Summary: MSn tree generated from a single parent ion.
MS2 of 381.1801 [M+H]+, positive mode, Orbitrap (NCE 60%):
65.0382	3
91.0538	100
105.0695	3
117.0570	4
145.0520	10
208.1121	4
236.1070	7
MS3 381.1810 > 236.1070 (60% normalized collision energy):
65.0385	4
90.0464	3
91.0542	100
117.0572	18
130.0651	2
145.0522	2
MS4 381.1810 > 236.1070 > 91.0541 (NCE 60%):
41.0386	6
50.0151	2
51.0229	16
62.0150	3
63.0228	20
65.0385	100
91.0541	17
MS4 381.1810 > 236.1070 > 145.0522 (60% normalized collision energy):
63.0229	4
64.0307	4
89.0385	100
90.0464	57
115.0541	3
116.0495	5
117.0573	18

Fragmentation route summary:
C22H25N2O4+ -(C6H11NO3)-> C16H14NO+ -(C9H7NO)-> C7H7+
C22H25N2O4+ -(C6H11NO3)-> C16H14NO+ -(C7H7)-> C9H7NO+
Formula	C22H24N2O4
Smiles	CC(C)C(NC(=O)Cn1ccc2cc(OCc3ccccc3)ccc21)C(=O)O
